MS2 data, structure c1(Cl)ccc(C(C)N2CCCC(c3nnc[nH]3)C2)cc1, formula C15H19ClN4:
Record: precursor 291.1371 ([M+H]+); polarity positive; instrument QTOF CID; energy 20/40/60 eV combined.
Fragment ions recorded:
intense (30-100%):
153.114 [C7H13N4+],139.031 [C8H8Cl+],103.054 [C8H7+]
moderate (5-30%):
124.087 [C6H10N3+],77.039 [C6H5+],114.092,291.137 [C15H20ClN4+]
